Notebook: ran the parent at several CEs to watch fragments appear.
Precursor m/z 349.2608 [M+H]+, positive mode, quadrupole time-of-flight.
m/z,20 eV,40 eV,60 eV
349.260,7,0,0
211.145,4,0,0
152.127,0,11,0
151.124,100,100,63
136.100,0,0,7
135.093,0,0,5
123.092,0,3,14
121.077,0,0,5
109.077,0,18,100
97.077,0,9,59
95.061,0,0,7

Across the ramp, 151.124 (C9H15N2+) is the base peak at the low end and 109.077 (C6H9N2+) at the high end.
FORMULA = C19H32N4O2
SMILES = Cn1cc(CN2CCCCC2C(=O)N2CCOCC2)c(C(C)(C)C)n1
NAME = 4-{1-[(3-tert-butyl-1-methyl-1H-pyrazol-4-yl)methyl]piperidine-2-carbonyl}morpholine
